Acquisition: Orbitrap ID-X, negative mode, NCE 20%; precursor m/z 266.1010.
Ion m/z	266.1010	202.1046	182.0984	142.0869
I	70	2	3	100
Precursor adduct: [M-H]-. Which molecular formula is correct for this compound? C11H16F3NO3. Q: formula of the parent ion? C11H15F3NO3-. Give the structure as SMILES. CC1(C(=O)O)CCCN(C(=O)CCC(F)(F)F)C1. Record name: 3-methyl-1-(4,4,4-trifluorobutanoyl)piperidine-3-carboxylic acid.
